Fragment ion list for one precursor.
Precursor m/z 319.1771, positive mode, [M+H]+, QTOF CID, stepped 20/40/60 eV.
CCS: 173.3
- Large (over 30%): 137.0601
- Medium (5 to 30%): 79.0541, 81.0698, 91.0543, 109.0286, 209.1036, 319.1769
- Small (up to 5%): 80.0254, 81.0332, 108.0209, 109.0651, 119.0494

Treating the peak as [M+H]+ leaves a neutral of 319.1771 - 1.0073 = 318.1698 Da.
Within 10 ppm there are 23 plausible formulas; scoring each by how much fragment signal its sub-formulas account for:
C9H22N10OS -0.2 ppm, 100%
C16H22N4O3 +2.0 ppm, 100%
C10H23N8O2P +5.2 ppm, 100%
C9H19FN10O2 +6.8 ppm, 100%
Parsimony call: C16H22N4O3 (+2.0 ppm, RDBE 8) beats C9H22N10OS, which covers the fragments equally but needs more heteroatom kinds.
Fragments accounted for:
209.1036 C9H13N4O2+, loss of C7H10O
137.0601 C8H9O2+, loss of C8H14N4O
109.0286 C6H5O2+, loss of C10H18N4O
91.0543 C7H7+, loss of C9H16N4O3
79.0541 C6H7+, loss of C10H16N4O3
Annotated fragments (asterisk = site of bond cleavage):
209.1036 *C(=O)N1CC(OC)C(c2cn(C)nn2)C1
137.0601 *C(=O)c1ccoc1CCC
109.0286 *Cc1occc1C(*)=O
Compound: CCCc1occc1C(=O)N1CC(OC)C(c2cn(C)nn2)C1; Formula: C16H22N4O3
